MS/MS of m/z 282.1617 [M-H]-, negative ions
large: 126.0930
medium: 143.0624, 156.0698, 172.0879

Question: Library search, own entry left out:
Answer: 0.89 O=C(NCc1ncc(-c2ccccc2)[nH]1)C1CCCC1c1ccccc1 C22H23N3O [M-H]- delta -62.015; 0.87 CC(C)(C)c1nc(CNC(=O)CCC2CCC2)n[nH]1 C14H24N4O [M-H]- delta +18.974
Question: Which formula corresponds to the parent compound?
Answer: C17H21N3O
Question: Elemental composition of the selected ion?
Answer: C17H20N3O-
Question: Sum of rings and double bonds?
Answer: 9
Question: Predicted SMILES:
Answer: c1(CNC(=O)CC2CCCC2)ncc(-c2ccccc2)[nH]1
Question: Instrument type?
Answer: Bruker timsTOF Pro 2
Question: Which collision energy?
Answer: 40 eV
Question: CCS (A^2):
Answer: 178.0
